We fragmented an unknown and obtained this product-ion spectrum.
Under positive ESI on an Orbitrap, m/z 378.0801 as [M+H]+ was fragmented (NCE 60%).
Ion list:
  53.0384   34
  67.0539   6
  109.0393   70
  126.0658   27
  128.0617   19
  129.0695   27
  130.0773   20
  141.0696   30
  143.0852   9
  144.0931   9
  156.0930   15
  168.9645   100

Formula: C17H20BrN3O2
Smiles: Brc1cccc(C2(CNc3nnc(C4CC4)o3)CCOCC2)c1
